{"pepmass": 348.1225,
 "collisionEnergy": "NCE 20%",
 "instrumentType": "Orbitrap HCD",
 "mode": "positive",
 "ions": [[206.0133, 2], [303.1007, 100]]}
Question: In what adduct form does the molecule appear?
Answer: [M+H]+
Question: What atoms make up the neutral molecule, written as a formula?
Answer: C16H18ClN5O2
Question: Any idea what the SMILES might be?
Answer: c1cc(-n2ncc(C(=O)NC3(C(N)=O)CCCCC3)n2)ccc1Cl
